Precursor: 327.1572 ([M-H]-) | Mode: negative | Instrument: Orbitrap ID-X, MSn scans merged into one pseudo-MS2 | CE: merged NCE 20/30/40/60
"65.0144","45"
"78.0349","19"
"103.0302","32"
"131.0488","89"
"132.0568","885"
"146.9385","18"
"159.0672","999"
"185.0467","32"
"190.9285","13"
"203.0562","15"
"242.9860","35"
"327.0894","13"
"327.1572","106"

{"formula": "C16H20N6O2", "groups": "lactam, urea, pyridine, pyrazole", "smiles": "c1cnccc1-n1cc(NC(=O)NCCC2CC(=O)N(C)C2)cn1"}
